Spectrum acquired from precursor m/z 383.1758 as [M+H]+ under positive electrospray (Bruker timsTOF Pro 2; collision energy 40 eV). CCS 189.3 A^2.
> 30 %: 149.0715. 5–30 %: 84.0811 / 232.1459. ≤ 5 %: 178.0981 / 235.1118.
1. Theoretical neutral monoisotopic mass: 382.1675
2. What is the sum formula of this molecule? C17H26N4O4S
3. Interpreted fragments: 232.1459 C13H18N3O+; 149.0715 C8H9N2O+; 84.0811 C5H10N+
4. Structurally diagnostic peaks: 84.0811 = tetrahydropyridinium (piperidine type)
5. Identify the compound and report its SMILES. O=C(c1[nH]nc2c1CCCC2)N1CCCC(S(=O)(=O)N2CCOCC2)C1
